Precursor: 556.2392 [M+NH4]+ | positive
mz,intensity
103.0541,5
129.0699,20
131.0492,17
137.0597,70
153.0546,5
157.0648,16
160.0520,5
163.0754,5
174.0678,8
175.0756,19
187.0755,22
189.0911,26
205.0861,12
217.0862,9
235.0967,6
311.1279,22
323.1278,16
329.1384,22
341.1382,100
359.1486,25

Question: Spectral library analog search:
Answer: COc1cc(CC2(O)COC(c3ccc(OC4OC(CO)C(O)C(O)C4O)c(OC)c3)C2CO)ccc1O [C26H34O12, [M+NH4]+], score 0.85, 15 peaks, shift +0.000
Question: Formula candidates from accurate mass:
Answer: C26H34O12 (+0.6 ppm), C26H33F3N4OS2 (+1.1 ppm), C24H30N10OS2 (+1.5 ppm), C16H34F3N8O5PS (-1.6 ppm), C15H27F5N10O6 (+3.4 ppm); 229 CHNOPSFCl formulas within 5 ppm
Question: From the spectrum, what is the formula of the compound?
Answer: C26H34O12
Question: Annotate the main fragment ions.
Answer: 359.1486 C20H23O6+, 341.1382 C20H21O5+, 189.0911 C12H13O2+, 187.0755 C12H11O2+, 137.0597 C8H9O2+
Question: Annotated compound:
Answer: challenge-125
Question: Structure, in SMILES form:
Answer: COc1cc(C(O)C2COC(c3ccc(OC4OC(CO)C(O)C(O)C4O)c(OC)c3)C2CO)ccc1O
Question: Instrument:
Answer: Orbitrap ID-X
Question: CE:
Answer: NCE 15/20/60 merged
